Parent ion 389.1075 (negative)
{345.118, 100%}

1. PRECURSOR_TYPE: [M-H]-
2. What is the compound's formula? C20H23ClN2O2S
3. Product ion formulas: 345.118 C19H22ClN2S-
4. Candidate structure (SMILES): C1CN(C(C(=O)O)c2cccc(Cl)c2)CCC1c1nc2c(s1)CCCC2
5. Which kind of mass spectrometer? Bruker timsTOF Pro 2
6. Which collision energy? stepped 20/40/60 eV
7. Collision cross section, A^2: 218.0
